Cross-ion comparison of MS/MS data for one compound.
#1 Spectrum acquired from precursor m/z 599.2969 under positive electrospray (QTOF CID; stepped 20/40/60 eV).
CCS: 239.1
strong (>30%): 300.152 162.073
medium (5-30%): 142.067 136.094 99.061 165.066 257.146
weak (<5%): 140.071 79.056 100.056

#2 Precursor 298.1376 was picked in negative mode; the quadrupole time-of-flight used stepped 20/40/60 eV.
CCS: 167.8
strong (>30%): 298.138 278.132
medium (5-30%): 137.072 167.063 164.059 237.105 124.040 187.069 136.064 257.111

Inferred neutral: 299.1448 from 599.2969 as [2M+H]+, 299.1449 from 298.1376 as [M-H]-
Formula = C14H19F2N3O2
Fragments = from the [M-H]- precursor, 278.132 C14H17FN3O2-, 237.105 C12H14FN2O2-, 164.059 C8H8N2O2-, 137.072 C7H9N2O-, 136.064 C7H8N2O-
Smiles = Cc1noc(C2CC2)c1NC(=O)N1CCCC(F)(F)CC1
Name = N-(5-cyclopropyl-3-methyl-1,2-oxazol-4-yl)-4,4-difluoroazepane-1-carboxamide
